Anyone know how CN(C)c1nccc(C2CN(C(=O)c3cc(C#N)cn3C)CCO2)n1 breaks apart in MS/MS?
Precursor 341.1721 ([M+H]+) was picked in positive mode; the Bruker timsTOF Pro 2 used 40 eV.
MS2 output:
- dominant: 133.040 / 166.098
- intermediate: 105.045 / 176.082
- minor: 78.035 / 124.087 / 132.057 / 138.103 / 148.088 / 164.082 / 235.120
